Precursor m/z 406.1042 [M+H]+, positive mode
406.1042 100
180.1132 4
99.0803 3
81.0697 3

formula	C16H18F3N3O4S
groups	sulfonamide, benzene ring, pyrazole, trifluoromethyl
smiles	O=S(=O)(Nc1cnn(CC2CCCCO2)c1)c1ccc(OC(F)(F)F)cc1
instrument	Orbitrap ID-X
collision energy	NCE 20
